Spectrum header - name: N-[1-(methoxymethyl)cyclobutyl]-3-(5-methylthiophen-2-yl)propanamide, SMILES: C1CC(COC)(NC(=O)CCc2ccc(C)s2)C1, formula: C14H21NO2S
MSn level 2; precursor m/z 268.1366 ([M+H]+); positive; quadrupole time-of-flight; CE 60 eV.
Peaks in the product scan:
Peak m/z	111.027	77.040	67.055	78.047	84.082	85.012	65.040
Abund	100	22	14	13	13	3	2
